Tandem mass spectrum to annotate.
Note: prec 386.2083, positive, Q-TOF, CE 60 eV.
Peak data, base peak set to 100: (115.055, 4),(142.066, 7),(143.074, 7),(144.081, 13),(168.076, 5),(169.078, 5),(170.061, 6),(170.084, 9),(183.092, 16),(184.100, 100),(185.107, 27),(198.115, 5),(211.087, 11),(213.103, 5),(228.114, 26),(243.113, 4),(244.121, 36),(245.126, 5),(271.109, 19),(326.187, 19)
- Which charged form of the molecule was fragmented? [M+H]+
- Write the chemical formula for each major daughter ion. 326.187 C19H24N3O2+, 271.109 C15H15N2O3+, 244.121 C14H16N2O2+, 228.114 C13H14N3O+, 184.100 C12H12N2+
- Neutral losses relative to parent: C2H4O2 (acetic acid) to 326.187
- Which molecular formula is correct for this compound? C21H27N3O4
- Groups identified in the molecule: carboxylic acid, amide, benzene ring, pyrazole
- Inferred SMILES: Cc1nn(-c2ccc(C(=O)NC(C)C3CCCO3)cc2)c(C)c1CCC(=O)O
